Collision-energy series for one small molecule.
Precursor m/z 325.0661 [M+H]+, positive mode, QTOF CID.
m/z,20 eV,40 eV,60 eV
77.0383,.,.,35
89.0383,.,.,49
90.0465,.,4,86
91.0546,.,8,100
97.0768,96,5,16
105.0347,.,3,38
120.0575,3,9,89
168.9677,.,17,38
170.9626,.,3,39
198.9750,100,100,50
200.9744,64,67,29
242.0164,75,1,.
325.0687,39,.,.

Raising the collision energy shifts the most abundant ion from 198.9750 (C8H8BrO+) to 91.0546 (C7H7+).
{"formula": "C13H17BrN4O", "smiles": "COc1ccc(Br)c(CN(C)Cc2cn(C)nn2)c1"}
